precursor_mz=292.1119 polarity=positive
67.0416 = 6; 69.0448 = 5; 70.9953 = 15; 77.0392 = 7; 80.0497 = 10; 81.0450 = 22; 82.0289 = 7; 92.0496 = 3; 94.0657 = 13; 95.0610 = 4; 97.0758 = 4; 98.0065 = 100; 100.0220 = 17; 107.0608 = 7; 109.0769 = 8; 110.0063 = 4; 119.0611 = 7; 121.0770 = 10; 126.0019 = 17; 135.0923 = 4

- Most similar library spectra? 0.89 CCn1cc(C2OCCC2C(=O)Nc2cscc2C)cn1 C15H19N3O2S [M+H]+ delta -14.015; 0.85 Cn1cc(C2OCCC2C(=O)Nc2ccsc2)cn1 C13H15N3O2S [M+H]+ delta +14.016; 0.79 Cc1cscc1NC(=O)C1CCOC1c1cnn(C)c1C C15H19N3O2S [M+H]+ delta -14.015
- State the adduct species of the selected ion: [M+H]+
- Empirical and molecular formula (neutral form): C14H17N3O2S
- What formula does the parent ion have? C14H18N3O2S+
- What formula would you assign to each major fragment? 100.0220 C4H6NS+, 98.0065 C4H4NS+, 81.0450 C4H5N2+
- Output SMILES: C1(c2cnn(CC)c2)OCCC1C(=O)Nc1ccsc1
- Which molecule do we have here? (2S,3S)-2-(1-ethyl-1H-pyrazol-4-yl)-N-(thiophen-3-yl)oxolane-3-carboxamide
- Instrument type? Bruker timsTOF Pro 2
- CE: 60 eV
- Collision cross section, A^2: 173.6
